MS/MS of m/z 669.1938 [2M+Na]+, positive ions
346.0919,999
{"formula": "C16H13N5O3", "fragments": "346.0919 C16H13N5NaO3+", "instrument": "Bruker timsTOF Pro 2", "collision_energy": "40 eV", "ccs": "233.3"}
